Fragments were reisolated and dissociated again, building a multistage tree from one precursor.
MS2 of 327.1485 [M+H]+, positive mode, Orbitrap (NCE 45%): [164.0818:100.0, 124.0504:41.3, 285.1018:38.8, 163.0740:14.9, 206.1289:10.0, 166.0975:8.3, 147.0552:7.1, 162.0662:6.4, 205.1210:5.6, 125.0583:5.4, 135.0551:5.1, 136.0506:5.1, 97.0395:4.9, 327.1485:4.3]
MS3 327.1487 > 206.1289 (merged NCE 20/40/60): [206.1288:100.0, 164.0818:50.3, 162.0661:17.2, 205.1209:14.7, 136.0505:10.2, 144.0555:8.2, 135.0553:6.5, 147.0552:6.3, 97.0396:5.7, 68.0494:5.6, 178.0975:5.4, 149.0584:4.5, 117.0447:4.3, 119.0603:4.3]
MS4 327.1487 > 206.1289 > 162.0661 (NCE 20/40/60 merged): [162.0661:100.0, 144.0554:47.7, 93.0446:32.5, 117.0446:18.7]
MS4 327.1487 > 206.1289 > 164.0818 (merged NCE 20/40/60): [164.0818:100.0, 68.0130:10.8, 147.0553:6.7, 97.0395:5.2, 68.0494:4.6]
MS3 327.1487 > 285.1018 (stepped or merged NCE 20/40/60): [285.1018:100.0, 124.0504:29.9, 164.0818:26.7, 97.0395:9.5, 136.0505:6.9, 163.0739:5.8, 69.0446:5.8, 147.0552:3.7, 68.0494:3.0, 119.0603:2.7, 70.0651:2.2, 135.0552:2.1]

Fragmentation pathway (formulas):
C14H23N4O3S+ -(C3H7NO2S)-> C11H16N3O+ -(C3H8)-> C8H8N3O+
C14H23N4O3S+ -(C3H7NO2S)-> C11H16N3O+ -(C3H6)-> C8H10N3O+
C14H23N4O3S+ -(C3H6)-> C11H17N4O3S+
{"formula": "C14H22N4O3S", "smiles": "CCCOc1nccnc1N1CCC(NS(=O)(=O)C2CC2)C1", "name": "N-[1-(3-PROPOXYPYRAZIN-2-YL)PYRROLIDIN-3-YL]CYCLOPROPANESULFONAMIDE"}
